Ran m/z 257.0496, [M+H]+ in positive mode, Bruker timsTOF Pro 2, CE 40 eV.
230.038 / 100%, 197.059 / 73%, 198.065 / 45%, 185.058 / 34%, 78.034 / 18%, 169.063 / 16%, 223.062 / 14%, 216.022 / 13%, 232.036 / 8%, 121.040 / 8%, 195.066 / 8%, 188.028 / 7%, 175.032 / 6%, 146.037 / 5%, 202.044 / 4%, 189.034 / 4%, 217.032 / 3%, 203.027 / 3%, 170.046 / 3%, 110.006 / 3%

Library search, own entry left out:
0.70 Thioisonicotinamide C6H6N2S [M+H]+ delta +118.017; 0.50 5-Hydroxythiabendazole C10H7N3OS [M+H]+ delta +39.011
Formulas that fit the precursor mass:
C12H8N4OS (+1.7 ppm), C17H5FN2 (-5.3 ppm), C11H12O5S (+6.9 ppm); 31 CHNOPSFCl formulas within 10 ppm
Molecular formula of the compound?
C12H8N4OS
Q: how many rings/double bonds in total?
11
Compound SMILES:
O=c1[nH]c(C=Cc2cncs2)nc2cnccc12
